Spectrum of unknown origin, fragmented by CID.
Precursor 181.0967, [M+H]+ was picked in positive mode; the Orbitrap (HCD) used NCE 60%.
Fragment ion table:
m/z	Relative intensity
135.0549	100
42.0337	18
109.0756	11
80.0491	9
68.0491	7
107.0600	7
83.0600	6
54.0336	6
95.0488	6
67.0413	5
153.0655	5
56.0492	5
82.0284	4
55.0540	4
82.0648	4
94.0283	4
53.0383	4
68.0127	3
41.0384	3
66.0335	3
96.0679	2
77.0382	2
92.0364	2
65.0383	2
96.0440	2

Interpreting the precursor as [M+H]+ gives M = 181.0967 - 1.0073, i.e. 180.0894 Da.
At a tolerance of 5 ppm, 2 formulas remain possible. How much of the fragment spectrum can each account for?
C4H13ClN6 +2.2 ppm, 13%
C9H12N2O2 -2.5 ppm, 100%
Flag: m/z 135.0549 has no C4H13ClN6-derived formula; C9H12N2O2 gives C7H7N2O+.
Best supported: C9H12N2O2, mass error -2.5 ppm, RDBE 5.
Main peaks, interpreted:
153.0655 C7H9N2O2+, loss of ethylene (C2H4)
135.0549 C7H7N2O+, loss of C2H6O
109.0756 C6H9N2+, loss of C3H4O2
107.0600 C6H7N2+, loss of C3H6O2 (methyl acetate or propionic acid)
94.0283 C5H4NO+, loss of C4H9NO
83.0600 C4H7N2+, loss of C5H6O2
55.0540 C4H7+, loss of C5H6N2O2
53.0383 C4H5+, loss of C5H8N2O2
Portions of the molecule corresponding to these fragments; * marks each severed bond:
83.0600 *c1cn(C)nc1*
55.0540 *C1CCC1
53.0383 *C1CCC1
Spectrum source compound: Cn1cc(C(=O)O)c(C2CCC2)n1, C9H12N2O2.
